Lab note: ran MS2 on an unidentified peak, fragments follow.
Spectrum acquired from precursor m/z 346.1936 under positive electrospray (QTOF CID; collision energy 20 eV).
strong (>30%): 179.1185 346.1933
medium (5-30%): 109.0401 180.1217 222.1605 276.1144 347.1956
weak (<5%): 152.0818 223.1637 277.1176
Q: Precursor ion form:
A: [M+H]+
Q: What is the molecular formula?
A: C19H24FN3O2
Q: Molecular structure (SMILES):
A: CCC(CC)n1nc(C(=O)N2CCOc3ccc(F)cc3C2)cc1C
Q: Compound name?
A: 7-fluoro-4-[5-methyl-1-(pentan-3-yl)-1H-pyrazole-3-carbonyl]-2,3,4,5-tetrahydro-1,4-benzoxazepine
